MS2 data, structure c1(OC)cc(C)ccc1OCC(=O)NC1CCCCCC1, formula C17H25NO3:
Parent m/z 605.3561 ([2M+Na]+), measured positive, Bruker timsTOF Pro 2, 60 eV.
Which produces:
mz,intensity,formula
160.0503,22,C8H9NaO2+
201.0532,4,C10H10NaO3+
314.1731,100,C17H25NNaO3+
